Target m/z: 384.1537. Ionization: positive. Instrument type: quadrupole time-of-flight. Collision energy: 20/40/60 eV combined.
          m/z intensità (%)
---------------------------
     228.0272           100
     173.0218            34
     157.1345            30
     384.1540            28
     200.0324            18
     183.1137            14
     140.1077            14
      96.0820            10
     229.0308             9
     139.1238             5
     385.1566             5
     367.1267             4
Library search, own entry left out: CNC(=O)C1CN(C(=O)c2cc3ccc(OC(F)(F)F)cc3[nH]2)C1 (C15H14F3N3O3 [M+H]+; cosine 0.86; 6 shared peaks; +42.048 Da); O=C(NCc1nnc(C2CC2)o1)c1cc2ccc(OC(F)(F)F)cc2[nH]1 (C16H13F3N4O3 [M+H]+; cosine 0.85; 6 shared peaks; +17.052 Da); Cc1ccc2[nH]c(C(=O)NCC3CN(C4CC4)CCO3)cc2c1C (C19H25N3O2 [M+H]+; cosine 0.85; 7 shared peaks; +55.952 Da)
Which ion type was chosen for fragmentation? [M+H]+
Possible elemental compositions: C10H22ClF4N7O2 (+1.2 ppm), C18H20F3N3O3 (+2.0 ppm), C13H23F2N5O4S (+6.6 ppm), C19H26ClNO5 (-9.2 ppm); 100 CHNOPSFCl formulas within 10 ppm
Which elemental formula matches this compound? C18H20F3N3O3
Key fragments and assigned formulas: 228.0272 C10H5F3NO2+, 200.0324 C9H5F3NO+, 157.1345 C8H17N2O+, 140.1077 C8H14NO+, 96.0820 C6H10N+
Please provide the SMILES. NC(=O)CCC1CCCN(C(=O)c2cc3ccc(OC(F)(F)F)cc3[nH]2)C1
